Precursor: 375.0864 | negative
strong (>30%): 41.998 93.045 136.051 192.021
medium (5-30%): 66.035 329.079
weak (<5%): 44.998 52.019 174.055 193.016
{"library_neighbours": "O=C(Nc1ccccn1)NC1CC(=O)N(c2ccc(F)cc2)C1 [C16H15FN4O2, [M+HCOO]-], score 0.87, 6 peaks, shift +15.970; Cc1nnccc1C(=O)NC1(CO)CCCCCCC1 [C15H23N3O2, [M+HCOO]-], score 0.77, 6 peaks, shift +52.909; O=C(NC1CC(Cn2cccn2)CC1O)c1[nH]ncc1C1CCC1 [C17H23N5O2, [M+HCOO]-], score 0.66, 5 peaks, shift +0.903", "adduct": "[M+HCOO]-", "formula": "C16H15ClN4O2", "precursor_ion": "C17H16ClN4O4-", "fragments": "192.021 C10H7ClNO-, 93.045 C5H5N2-, 66.035 C4H4N-, 41.998 CNO-", "smiles": "C(=O)(Nc1cccnc1)NC1CC(=O)N(c2ccc(Cl)cc2)C1", "instrument": "Orbitrap ID-X, MSn scans merged into one pseudo-MS2", "collision_energy": "merged NCE 15/20/40/60"}
